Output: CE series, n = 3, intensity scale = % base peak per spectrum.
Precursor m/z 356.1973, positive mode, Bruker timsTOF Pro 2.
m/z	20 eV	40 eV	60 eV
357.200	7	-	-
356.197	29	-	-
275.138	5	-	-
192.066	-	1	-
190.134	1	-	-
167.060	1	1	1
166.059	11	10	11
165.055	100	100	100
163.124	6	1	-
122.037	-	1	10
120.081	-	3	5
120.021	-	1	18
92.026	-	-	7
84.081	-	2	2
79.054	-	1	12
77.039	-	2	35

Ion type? [M+H]+. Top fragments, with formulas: 165.055 C9H9O3+; 79.054 C6H7+; 77.039 C6H5+. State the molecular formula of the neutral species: C20H25N3O3. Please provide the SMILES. COc1cc(CNCC2CCN(C)C2c2cccnc2)cc2c1OCO2.
